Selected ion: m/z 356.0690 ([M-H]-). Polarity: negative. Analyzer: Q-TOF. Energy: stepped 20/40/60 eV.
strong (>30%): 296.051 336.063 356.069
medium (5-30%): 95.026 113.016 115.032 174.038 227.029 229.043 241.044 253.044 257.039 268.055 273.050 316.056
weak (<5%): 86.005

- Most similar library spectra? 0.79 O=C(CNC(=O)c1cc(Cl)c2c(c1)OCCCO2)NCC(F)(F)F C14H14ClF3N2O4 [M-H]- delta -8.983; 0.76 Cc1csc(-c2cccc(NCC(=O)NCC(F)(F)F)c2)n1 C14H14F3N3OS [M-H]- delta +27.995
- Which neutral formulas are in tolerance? C15H14F3N3O2S (+1.1 ppm), C17H15ClF3NO2 (+5.4 ppm), C13H8FN9O3 (+8.0 ppm); 116 CHNOPSFCl formulas within 10 ppm
- Formula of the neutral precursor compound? C15H14F3N3O2S
- Ion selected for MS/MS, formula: C15H13F3N3O2S-
- Give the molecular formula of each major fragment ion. 336.063 C15H12F2N3O2S-; 316.056 C15H11FN3O2S-; 296.051 C15H10N3O2S-; 257.039 C13H9N2O2S-; 241.044 C13H9N2OS-; 227.029 C12H7N2OS-; 174.038 C10H8NS-; 95.026 C4H3N2O-
- Putative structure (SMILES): Cc1nc(-c2cccs2)ccc1C(=O)NCC(=O)NCC(F)(F)F
- What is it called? 2-{[2-methyl-6-(thiophen-2-yl)pyridin-3-yl]formamido}-N-(2,2,2-trifluoroethyl)acetamide
